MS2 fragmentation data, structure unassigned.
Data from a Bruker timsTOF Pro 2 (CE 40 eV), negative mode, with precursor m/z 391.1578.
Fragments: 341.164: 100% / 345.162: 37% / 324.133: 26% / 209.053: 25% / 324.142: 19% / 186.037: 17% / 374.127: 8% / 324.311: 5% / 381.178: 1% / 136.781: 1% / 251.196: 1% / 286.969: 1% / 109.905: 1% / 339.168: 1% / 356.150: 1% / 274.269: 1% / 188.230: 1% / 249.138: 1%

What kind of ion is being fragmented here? [M-H]-. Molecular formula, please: C19H22F2N4O3. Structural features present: amide; benzene ring; piperidine; pyrazole. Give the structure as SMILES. NC(=O)CCC1CCCN(C(=O)c2c[nH]nc2-c2cccc(OC(F)F)c2)C1.
